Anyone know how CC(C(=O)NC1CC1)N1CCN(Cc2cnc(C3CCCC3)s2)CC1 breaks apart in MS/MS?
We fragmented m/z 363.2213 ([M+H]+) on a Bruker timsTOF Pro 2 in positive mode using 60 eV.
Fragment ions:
77.040=9% | 79.056=13% | 88.023=6% | 98.007=100% | 100.022=12% | 105.071=5% | 111.093=5% | 115.055=6% | 116.063=5% | 124.023=20% | 132.082=12% | 133.089=10% | 134.019=6% | 149.043=8% | 166.069=17%
Collision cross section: 194.9
